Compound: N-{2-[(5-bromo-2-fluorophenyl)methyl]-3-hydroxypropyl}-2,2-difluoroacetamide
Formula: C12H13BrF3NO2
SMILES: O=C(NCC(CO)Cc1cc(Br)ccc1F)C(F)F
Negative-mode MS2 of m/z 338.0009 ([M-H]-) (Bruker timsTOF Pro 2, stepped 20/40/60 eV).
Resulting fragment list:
338.0008(55%) "C12H12BrF3NO2-" / 317.9949(100%) "C12H11BrF2NO2-" / 287.9839(3%) "C11H9BrF2NO-" / 240.0027(3%) "C10H11BrNO-" / 237.9873(4%) "C10H9BrNO-" /
210.9764(12%) "C9H8BrO-" / 170.9451(5%) / 134.0425(22%) "C5H6F2NO-" / 94.9950(83%) / 94.0109(46%) "C2H2F2NO-" /
78.9188(50%) "Br-"
